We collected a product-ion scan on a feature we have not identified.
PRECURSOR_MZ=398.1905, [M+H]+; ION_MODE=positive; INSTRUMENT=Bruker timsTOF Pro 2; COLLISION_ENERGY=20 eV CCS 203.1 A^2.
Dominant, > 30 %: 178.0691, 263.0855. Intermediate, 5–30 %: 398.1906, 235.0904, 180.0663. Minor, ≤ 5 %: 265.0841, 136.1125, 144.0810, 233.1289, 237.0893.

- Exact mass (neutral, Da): 397.1824
- Deduce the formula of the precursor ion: C22H28N3O2S+
- Assign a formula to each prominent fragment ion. 235.0904 C12H15N2OS+, 178.0691 C10H12NS+
- Composition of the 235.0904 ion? C12H15N2OS+
- For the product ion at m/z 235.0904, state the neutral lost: C10H13NO
- Elemental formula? C22H27N3O2S
- Sum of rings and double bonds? 11
- Substructures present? amide, aniline nitrogen, thioether, benzene ring
- Annotated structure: Cc1cc(C)c(NC(=O)CNC(=O)CN2CCCSc3ccccc32)c(C)c1
